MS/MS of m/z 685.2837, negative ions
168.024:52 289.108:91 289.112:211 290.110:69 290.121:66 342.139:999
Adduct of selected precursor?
[2M-H]-
Formula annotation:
C17H21N5OS
The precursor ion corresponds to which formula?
C34H41N10O2S2-
Suggested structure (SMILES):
CCc1nnc(SCC(=O)N(CCC#N)c2ccc(C)c(C)c2)[nH]1
Identity:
N-(2-cyanoethyl)-N-(3,4-dimethylphenyl)-2-[(5-ethyl-4H-1,2,4-triazol-3-yl)sulfanyl]acetamide
Instrument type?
Bruker timsTOF Pro 2
Collision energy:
20 eV
CCS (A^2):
257.4
